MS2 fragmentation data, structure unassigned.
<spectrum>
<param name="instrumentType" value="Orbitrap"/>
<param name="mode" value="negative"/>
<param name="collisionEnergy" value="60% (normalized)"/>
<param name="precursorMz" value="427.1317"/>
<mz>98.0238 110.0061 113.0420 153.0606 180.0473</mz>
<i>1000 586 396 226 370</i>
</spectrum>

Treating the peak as [M-H]- leaves a neutral of 427.1317 + 1.0073 = 428.1390 Da.
117 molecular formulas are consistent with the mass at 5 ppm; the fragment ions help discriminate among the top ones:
C15H21FN8O4S -0.2 ppm, 100%
C17H24F4N2O4S -0.7 ppm, 100%
C16H29ClN2O7S +1.3 ppm, 100%
C22H24N2O5S -3.8 ppm, 100%
Tie-break: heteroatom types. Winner C22H24N2O5S (-3.8 ppm, RDBE 12); runner-up C15H21FN8O4S needs more element kinds.
Assigned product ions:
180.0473 C9H10NOS-, loss of C13H13NO4
153.0606 C8H11NS-, loss of C14H12NO5
113.0420 C6H9S-, loss of C16H14N2O5
98.0238 C4H4NO2-, loss of C18H19NO3S
Candidate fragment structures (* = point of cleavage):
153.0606 *Nc1scc(CC(C)C)c1*
98.0238 *N1C(=O)CCC1=O
Spectrum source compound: CCOC(=O)c1c(CC(C)C)csc1NC(=O)c1cccc(N2C(=O)CCC2=O)c1, C22H24N2O5S.
